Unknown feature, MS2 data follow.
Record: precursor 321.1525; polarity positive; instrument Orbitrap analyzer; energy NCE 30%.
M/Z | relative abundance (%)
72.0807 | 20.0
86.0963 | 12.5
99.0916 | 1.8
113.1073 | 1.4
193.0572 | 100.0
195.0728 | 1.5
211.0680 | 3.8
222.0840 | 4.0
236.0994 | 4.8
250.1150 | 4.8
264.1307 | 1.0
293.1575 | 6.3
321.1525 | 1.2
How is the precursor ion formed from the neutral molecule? [M+H]+. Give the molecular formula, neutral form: C16H18F2N4O. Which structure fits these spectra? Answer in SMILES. CC1CN(Cc2ccn(-c3c(F)cccc3F)n2)CC(=O)N1C.
